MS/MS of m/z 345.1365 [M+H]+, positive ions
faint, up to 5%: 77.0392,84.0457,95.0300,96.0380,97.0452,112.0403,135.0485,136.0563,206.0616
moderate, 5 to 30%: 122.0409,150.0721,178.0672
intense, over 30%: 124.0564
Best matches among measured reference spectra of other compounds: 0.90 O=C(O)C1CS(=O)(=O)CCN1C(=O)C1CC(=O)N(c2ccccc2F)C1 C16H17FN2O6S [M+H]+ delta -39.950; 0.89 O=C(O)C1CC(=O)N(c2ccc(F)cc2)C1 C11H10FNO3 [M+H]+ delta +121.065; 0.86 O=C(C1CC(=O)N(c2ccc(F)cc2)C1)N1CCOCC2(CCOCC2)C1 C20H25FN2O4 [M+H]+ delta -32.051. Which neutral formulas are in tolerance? C11H23Cl2FN6O (-0.6 ppm), C17H17FN4O3 (+2.2 ppm), C9H22ClFN8OS (-5.1 ppm); 71 CHNOPSFCl formulas within 10 ppm. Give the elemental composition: C17H17FN4O3. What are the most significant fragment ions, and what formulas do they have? 206.0616 C11H9FNO2+, 178.0672 C10H9FNO+, 150.0721 C9H9FN+, 124.0564 C7H7FN+, 122.0409 C7H5FN+, 97.0452 C6H6F+. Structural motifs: amide, lactam, benzene ring, aryl fluoride. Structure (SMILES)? O=C(NCc1nc(C2CC2)no1)C1CC(=O)N(c2ccc(F)cc2)C1. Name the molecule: N-[(3-cyclopropyl-1,2,4-oxadiazol-5-yl)methyl]-1-(4-fluorophenyl)-5-oxopyrrolidine-3-carboxamide. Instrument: Bruker timsTOF Pro 2. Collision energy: 40 eV. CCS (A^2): 178.7.
